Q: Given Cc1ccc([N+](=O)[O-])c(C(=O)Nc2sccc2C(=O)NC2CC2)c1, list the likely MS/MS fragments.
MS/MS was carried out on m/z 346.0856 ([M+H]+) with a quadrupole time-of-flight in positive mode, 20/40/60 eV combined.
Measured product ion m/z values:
Ion m/z  I  Ion
118.0417  1000
289.0282  910  C13H9N2O4S+
148.0396  837  C8H6NO2+
126.0012  619  C5H4NOS+
164.0377  369
90.0468  260  C7H6+
203.0278  230  C10H7N2OS+
120.0448  192  C7H6NO+
89.0391  159  C7H5+
217.0431  137  C11H9N2OS+
182.0511  136  C8H10N2OS+
92.0499  130  C6H6N+
227.0277  90  C12H7N2OS+
98.0063  46  C4H4NS+
104.0500  42  C7H6N+
136.0219  39  C7H6NS+
